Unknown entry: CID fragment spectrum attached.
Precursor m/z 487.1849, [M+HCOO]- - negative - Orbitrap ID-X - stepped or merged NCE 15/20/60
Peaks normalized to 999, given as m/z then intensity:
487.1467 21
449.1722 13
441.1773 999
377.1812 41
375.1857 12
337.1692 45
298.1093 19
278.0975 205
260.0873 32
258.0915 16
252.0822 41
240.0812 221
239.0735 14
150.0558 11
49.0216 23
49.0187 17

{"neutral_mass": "442.1868", "precursor_ion": "C26H26F3N2O4-", "fragments": "260.0873 C18H11FN-", "formula": "C25H25F3N2O2", "rdbe": "13", "class": "Harmala alkaloids", "smiles": "CC1Cc2c([nH]c3ccccc23)C(c2c(F)cc(C=CC(=O)O)cc2F)N1CC(C)(C)F"}
